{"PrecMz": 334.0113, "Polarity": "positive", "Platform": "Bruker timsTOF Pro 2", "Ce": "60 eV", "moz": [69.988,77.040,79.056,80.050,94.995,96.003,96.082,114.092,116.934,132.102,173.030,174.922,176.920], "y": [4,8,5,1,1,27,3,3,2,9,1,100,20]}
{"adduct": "[M+H]+", "formula": "C12H16BrNO3S", "groups": "amide; alcohol; pyrrolidine; thiophene; aryl bromide", "smiles": "O=C(Cc1cscc1Br)N1C(CO)CCC1CO"}
